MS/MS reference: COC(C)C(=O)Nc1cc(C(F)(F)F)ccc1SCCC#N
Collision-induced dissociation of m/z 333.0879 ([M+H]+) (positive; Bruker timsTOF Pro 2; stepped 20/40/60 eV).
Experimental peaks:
[
133.0264 7,
156.9929 17,
161.0453 11,
176.9987 29 (C7H4F3S+),
194.0258 8,
204.0094 15 (C8H5F3NS+),
210.0190 8,
227.0454 23 (C10H9F2N2S+),
230.0251 100 (C10H7F3NS+),
232.0224 6,
247.0517 91 (C10H10F3N2S+),
249.0497 7,
273.0671 39 (C12H12F3N2S+),
333.0886 19 (C14H16F3N2O2S+)
]
